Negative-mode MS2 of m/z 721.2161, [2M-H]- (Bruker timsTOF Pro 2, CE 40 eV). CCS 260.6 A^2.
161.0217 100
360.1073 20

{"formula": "C16H18F3NO5"}
